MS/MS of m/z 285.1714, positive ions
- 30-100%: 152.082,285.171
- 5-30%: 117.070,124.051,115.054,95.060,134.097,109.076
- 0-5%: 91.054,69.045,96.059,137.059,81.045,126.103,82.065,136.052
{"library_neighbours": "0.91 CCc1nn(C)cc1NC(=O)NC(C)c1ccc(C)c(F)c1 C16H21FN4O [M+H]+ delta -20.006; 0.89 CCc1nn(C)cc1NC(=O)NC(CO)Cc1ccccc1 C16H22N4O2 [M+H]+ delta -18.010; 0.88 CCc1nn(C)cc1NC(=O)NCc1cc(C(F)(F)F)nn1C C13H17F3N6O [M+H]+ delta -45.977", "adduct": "[M+H]+", "candidate_formulas": "C8H22ClFN8 (+0.4 ppm), C16H20N4O (+1.5 ppm), C12H25FO6 (+2.1 ppm), C8H24N6O3S (+3.7 ppm); 17 CHNOPSFCl formulas within 10 ppm", "formula": "C16H20N4O", "fragments": "152.082 C7H10N3O+, 124.051 C5H6N3O+, 117.070 C9H9+, 115.054 C9H7+, 95.060 C5H7N2+", "groups": "urea; benzene ring; pyrazole", "smiles": "C(=O)(Nc1cn(C)nc1CC)NC1Cc2ccccc2C1", "name": "1-(2,3-dihydro-1H-inden-2-yl)-3-(3-ethyl-1-methyl-1H-pyrazol-4-yl)urea", "instrument": "Bruker timsTOF Pro 2", "collision_energy": "20/40/60 eV combined", "ccs": "174.8"}
